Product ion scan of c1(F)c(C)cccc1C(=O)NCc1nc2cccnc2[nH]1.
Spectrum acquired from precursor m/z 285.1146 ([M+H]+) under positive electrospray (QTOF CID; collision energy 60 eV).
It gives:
Intense: [83.030, 109.046, 137.040]
Moderate: [78.035, 89.040, 103.029, 105.046, 132.057]
Faint: [76.020, 93.047, 120.057, 147.067, 148.075]
CCS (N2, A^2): 167.6
